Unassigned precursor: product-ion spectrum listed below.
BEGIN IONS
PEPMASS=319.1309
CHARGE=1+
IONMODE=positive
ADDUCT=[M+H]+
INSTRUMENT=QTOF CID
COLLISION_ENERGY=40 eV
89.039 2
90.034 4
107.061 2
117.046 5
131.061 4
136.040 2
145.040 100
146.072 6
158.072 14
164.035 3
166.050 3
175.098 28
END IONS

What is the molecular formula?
C17H14N6O
Tentative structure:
n1(-c2cc(CNC(=O)c3n[nH]c4ccccc34)ccn2)cccn1
